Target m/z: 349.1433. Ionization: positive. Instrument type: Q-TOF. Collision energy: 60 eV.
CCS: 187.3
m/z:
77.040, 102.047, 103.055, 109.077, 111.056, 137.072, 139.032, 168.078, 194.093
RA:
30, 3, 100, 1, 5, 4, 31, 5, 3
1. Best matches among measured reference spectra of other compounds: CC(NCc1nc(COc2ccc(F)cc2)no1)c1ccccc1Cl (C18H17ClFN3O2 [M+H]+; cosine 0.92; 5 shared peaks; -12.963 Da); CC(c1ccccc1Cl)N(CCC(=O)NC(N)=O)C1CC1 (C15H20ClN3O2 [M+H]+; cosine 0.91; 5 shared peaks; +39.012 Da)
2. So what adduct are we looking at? [M+H]+
3. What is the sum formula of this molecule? C17H21ClN4O2
4. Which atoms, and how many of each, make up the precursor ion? C17H22ClN4O2+
5. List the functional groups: tertiary amine; benzene ring; piperazine; pyrimidine; aryl chloride
6. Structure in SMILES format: CC(c1ccccc1Cl)N1CCN(c2cc(=O)n(C)c(=O)[nH]2)CC1
